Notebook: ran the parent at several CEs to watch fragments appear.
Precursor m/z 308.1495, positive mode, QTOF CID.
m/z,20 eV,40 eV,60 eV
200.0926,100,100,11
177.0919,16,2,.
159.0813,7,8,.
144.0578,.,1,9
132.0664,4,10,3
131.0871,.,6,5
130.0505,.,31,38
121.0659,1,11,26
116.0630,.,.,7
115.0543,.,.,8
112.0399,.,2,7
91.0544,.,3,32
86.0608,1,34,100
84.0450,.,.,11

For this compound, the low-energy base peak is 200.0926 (C9H14NO4+) and the high-energy base peak is 86.0608 (C4H8NO+).
{"adduct": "[M+H]+", "fragments": "200.0926 C9H14NO4+, 177.0919 C11H13O2+, 132.0664 C5H10NO3+, 130.0505 C5H8NO3+, 121.0659 C8H9O+, 91.0544 C7H7+, 86.0608 C4H8NO+, 84.0450 C4H6NO+", "formula": "C16H21NO5", "smiles": "Cc1ccccc1OCCCC(=O)N1CCOCC1C(=O)O", "name": "4-[4-(2-methylphenoxy)butanoyl]morpholine-3-carboxylic acid"}
